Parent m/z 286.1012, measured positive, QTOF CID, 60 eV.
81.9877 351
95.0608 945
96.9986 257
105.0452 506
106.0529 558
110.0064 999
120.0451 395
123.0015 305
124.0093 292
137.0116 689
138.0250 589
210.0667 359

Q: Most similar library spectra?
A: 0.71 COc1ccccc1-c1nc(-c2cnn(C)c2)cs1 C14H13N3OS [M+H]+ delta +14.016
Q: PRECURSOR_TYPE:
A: [M+H]+
Q: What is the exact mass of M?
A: 285.0936
Q: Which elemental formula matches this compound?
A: C15H15N3OS
Q: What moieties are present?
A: benzene ring, pyrazole, thiazole
Q: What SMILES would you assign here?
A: CCOc1ccccc1-c1nc(-c2cnn(C)c2)cs1
